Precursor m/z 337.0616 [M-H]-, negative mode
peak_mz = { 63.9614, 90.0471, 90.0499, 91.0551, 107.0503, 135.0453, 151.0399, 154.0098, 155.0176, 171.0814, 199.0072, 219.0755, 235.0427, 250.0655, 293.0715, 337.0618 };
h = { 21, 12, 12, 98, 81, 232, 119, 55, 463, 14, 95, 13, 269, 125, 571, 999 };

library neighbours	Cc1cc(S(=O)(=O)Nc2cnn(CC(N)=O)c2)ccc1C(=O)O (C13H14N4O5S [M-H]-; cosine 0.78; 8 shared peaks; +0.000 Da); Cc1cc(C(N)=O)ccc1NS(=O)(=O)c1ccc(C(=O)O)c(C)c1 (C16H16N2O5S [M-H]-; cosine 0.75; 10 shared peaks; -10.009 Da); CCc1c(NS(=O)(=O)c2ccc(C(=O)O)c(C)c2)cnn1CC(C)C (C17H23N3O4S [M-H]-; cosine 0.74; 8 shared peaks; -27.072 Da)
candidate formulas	C13H14N4O5S (+1.1 ppm), C8H15ClF4N6S (-4.4 ppm), C10H20F2O6S2 (+5.7 ppm); 111 CHNOPSFCl formulas within 10 ppm
formula	C13H14N4O5S
fragments	293.0715 C12H13N4O3S-, 155.0176 C7H7O2S-, 135.0453 C8H7O2-
rdbe	9
smiles	Cc1cc(C(=O)O)ccc1S(=O)(=O)Nc1cnn(CC(N)=O)c1
instrument	Bruker timsTOF Pro 2
collision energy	20/40/60 eV combined
ccs	166.2
